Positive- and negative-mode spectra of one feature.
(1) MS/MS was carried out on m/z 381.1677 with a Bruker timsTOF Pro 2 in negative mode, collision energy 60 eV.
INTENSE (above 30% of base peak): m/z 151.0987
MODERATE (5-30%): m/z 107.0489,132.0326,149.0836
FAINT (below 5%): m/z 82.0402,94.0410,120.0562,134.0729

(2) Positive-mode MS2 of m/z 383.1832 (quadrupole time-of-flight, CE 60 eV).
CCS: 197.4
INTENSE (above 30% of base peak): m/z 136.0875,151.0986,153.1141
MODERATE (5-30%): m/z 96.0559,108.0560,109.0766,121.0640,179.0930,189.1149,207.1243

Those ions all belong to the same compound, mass 382.1750 from 381.1677 as [M-H]-, 382.1759 from 383.1832 as [M+H]+.
Q: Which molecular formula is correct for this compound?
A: C19H22N6O3
Q: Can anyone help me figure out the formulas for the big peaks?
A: from the [M-H]- precursor, 151.0987 C7H11N4-; 149.0836 C7H9N4-; 107.0489 C7H7O-; 94.0410 C4H4N3-
Q: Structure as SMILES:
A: COc1ccc(-c2noc(CCC(=O)N3CCC(c4nnc[nH]4)CC3)n2)cc1
